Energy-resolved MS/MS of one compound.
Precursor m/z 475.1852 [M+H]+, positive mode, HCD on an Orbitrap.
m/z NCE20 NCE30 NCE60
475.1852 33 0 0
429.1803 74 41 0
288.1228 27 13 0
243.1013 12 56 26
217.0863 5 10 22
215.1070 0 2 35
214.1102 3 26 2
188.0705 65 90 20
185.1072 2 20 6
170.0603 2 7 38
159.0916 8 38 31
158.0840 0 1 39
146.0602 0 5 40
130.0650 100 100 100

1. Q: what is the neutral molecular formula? C27H26N2O6
2. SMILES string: CC(Oc1ccc2c3c(c(=O)oc2c1)CCCC3)C(=O)NC(Cc1c[nH]c2ccccc12)C(=O)O
